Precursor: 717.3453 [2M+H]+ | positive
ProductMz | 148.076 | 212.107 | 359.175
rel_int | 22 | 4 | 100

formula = C23H22N2O2
smiles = Cc1cccc(-c2cccc(C(=O)NC3CCCc4[nH]c(=O)ccc43)c2)c1
instrument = Bruker timsTOF Pro 2
collision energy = 20/40/60 eV combined
ccs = 276.6
